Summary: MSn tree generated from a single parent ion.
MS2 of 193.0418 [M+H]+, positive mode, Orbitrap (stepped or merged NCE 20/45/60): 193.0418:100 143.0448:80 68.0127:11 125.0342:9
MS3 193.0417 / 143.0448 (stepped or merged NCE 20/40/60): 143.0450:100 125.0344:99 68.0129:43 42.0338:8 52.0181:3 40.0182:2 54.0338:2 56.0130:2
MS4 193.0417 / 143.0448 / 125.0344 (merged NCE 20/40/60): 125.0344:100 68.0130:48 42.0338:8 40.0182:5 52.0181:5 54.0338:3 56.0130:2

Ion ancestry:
C6H7F2N2O3+, minus CF2 gives C5H7N2O3+, minus H2O gives C5H5N2O2+
- Formula: C6H6F2N2O3
- Report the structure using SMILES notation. Cn1nc(C(=O)O)cc1OC(F)F
